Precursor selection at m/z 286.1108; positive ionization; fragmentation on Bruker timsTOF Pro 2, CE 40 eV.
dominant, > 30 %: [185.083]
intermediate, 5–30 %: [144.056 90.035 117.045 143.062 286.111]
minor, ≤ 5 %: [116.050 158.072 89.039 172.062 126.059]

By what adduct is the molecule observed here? [M+H]+
So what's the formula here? C14H12FN5O
Deduce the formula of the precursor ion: C14H13FN5O+
Structure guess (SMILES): Cc1nc(C)c(F)c(Oc2ccc(-n3cncn3)cc2)n1
